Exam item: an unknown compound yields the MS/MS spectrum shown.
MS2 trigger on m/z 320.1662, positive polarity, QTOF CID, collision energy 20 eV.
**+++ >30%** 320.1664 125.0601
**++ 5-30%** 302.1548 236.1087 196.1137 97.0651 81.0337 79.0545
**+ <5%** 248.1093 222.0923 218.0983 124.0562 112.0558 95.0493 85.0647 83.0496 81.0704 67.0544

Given [M+H]+, one obtains M = 320.1662 - 1.0073 = 319.1589 Da.
formula_candidates=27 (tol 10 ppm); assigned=C18H22FNO3; error=+1.7 ppm; rdbe=8
Explained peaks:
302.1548 C18H21FNO2+, loss of water (H2O)
236.1087 C13H15FNO2+, loss of C5H8O
196.1137 C11H15FNO+, loss of C7H8O2
125.0601 C7H9O2+, loss of C11H14FNO
97.0651 C6H9O+, loss of C12H14FNO2
81.0337 C5H5O+, loss of C13H18FNO2
79.0545 C6H7+, loss of C12H16FNO3
Which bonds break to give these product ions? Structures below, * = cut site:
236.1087 *N(C(=O)C1CC2CCC1O2)c1cccc(F)c1
196.1137 *N(c1cccc(F)c1)C1CCOCC1
125.0601 *C(=O)C1CC2CCC1O2
97.0651 *C1CC2CCC1O2
Final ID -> O=C(C1CC2CCC1O2)N(c1cccc(F)c1)C1CCOCC1 | C18H22FNO3
